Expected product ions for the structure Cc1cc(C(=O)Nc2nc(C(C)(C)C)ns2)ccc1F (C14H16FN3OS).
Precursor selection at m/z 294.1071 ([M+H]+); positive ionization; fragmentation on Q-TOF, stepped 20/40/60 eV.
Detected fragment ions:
dominant, above 30% of base peak: 109.0451,137.0402,294.1079. intermediate, 5-30%: 83.0289. minor, below 5%: 211.0346.
